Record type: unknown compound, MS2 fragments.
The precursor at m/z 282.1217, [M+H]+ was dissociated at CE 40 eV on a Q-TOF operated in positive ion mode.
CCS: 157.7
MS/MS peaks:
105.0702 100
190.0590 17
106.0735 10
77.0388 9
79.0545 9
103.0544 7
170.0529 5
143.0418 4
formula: C14H14F3N3
smiles: Cc1cc(C(F)(F)F)nc(NCc2ccccc2C)n1
